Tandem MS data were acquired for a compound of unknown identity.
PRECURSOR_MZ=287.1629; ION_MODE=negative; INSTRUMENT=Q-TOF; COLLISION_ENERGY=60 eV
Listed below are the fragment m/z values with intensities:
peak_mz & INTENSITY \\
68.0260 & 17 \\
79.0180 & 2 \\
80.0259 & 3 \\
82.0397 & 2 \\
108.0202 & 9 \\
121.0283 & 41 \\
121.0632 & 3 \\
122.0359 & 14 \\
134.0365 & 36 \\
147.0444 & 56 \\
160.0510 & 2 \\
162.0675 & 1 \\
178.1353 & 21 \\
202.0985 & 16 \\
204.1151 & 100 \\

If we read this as [M-H]-, the neutral should be 287.1629 + 1.0073 = 288.1702 Da.
Accurate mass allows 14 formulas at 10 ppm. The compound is C14H20N6O (+1.1 ppm, 8 rings plus double bonds).
Peak-by-peak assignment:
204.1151 C11H14N3O-, loss of C3H5N3
178.1353 C10H16N3-, loss of C4H3N3O
134.0365 C6H4N3O-, loss of C8H15N3
122.0359 C5H4N3O-, loss of C9H15N3
108.0202 C4H2N3O-, loss of C10H17N3
68.0260 C2H2N3-, loss of C12H17N3O
It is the C14H20N6O compound drawn as O=C(Cn1cncn1)Nc1cc(C2CCCCCC2)[nH]n1.
